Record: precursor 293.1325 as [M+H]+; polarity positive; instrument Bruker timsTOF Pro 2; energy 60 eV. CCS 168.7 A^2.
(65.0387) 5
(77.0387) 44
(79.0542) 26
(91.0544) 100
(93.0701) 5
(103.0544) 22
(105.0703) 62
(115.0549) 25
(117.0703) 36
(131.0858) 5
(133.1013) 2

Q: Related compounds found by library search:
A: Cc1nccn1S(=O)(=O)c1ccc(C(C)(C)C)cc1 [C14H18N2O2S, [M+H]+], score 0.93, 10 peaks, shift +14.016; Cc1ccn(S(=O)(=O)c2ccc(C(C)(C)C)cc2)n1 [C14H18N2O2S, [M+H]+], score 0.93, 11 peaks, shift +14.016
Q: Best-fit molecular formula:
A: C15H20N2O2S
Q: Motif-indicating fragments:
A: 77.0387 = phenyl
Q: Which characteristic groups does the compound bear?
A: benzene ring; pyrazole
Q: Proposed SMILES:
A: Cc1cc(C)n(S(=O)(=O)c2ccc(C(C)(C)C)cc2)n1
Q: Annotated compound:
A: 1-(4-tert-butylbenzenesulfonyl)-3,5-dimethyl-1H-pyrazole
